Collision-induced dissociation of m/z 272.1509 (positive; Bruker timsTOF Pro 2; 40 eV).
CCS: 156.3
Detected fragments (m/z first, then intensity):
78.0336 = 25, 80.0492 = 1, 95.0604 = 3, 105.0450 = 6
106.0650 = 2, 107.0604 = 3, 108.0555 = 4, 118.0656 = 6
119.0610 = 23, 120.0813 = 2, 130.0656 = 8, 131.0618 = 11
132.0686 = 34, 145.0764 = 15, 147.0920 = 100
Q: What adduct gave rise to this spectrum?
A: [M+H]+
Q: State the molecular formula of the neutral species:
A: C14H17N5O
Q: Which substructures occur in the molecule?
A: amide; pyridine; pyrrolidine; pyrazole
Q: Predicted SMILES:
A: CC(=O)Nc1ccn(C2CCN(c3ccccn3)C2)n1
